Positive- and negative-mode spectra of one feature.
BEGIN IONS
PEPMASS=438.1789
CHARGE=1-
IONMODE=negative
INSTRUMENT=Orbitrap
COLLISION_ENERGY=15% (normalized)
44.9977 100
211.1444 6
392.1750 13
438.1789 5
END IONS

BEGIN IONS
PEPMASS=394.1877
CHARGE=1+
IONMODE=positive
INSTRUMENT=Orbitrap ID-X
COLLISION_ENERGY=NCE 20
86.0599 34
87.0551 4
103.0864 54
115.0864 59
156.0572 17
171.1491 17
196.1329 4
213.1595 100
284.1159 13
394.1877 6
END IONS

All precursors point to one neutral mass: 393.1807 from 438.1789 as [M+HCOO]-; 393.1804 from 394.1877 as [M+H]+.
Identify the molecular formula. C20H28ClN3O3
Assign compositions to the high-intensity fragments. from the [M+H]+ precursor, 213.1595 C11H21N2O2+, 171.1491 C9H19N2O+, 156.0572 C8H11ClN+, 115.0864 C5H11N2O+, 86.0599 C4H8NO+
Translate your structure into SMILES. C1CC2(CCO1)CCN(C(=O)NCCc1ccc(Cl)cc1)CCN2C(C)=O
Name: 7-acetyl-N-[2-(4-chlorophenyl)ethyl]-3-oxa-7,10-diazaspiro[5.6]dodecane-10-carboxamide
